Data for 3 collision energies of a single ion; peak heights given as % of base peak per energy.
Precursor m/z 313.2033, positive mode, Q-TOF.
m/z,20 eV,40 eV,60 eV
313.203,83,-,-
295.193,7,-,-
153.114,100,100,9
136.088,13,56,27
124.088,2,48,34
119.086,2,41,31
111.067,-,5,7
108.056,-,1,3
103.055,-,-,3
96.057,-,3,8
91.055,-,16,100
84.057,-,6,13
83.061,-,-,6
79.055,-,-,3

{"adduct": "[M+H]+", "fragments": "153.114 C7H13N4+; 136.088 C7H10N3+; 124.088 C6H10N3+; 119.086 C9H11+; 84.057 C3H6N3+", "formula": "C18H24N4O", "smiles": "CC(C)(CC(=O)NCCc1nncn1C1CC1)c1ccccc1"}
